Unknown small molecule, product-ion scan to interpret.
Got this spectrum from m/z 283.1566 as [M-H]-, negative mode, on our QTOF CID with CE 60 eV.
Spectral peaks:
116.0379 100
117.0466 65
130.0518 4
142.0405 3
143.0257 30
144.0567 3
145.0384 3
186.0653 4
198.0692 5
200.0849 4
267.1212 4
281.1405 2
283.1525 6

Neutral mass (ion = [M-H]-): 283.1566 + 1.0073 = 284.1639 Da.
17 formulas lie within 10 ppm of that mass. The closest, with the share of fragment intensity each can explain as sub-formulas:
C16H20N4O +0.6 ppm, 95%
C13H21FN4O2 -3.4 ppm, 91%
C9H17FN10 +6.0 ppm, 82%
C9H25N4O4P +8.9 ppm, 80%
Preferred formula C16H20N4O -- +0.6 ppm, RDBE 9, strongest fragment support.
Key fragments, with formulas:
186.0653 C10H8N3O-, loss of C6H11N
144.0567 C8H6N3-, loss of C8H13NO
143.0257 C8H3N2O-, loss of C8H16N2
117.0466 C7H5N2-, loss of C9H14N2O
116.0379 C7H4N2-, loss of C9H15N2O
Substructure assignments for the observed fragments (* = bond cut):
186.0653 *C(C)N(*)C(=O)c1c[nH]c2cccnc12
143.0257 *C(=O)c1c[nH]c2cccnc12
117.0466 *c1c[nH]c2cccnc12
116.0379 *c1c[nH]c2cccnc12
Pretty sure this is CC1CN2CCCC2CN1C(=O)c1c[nH]c2cccnc12 - formula checks out as C16H20N4O.
